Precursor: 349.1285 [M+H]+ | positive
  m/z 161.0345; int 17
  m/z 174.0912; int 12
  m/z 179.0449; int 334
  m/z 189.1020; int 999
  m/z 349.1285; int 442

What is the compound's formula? C19H16N4O3
Calc. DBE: 14
Putative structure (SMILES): Cc1nc(-c2cccc(NC(=O)c3cc(-c4ccco4)[nH]n3)c2)oc1C
MS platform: Orbitrap ID-X
Which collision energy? NCE 20
